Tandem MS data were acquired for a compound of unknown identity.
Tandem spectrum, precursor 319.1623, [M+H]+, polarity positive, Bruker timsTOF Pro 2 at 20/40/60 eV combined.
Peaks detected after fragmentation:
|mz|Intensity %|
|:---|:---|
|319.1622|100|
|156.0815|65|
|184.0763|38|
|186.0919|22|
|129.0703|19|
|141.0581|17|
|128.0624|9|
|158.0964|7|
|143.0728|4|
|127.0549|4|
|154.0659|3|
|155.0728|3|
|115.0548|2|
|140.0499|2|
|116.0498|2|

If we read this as [M+H]+, the neutral should be 319.1623 - 1.0073 = 318.1550 Da.
Of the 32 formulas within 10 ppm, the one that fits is C18H20F2N2O (+2.1 ppm, RDBE 9).
Formulas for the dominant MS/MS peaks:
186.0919 C12H12NO+, loss of C6H9F2N
184.0763 C12H10NO+, loss of C6H11F2N
158.0964 C11H12N+, loss of C7H9F2NO
143.0728 C10H9N+, loss of C8H12F2NO
141.0581 C7H8FNO+, loss of C11H13FN
127.0549 C7H8FO+, loss of C11H13FN2
Formula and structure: C18H20F2N2O; c1c(C)ccc2cc(C(=O)N3CCC(F)(F)C(C)C3)c(C)nc12
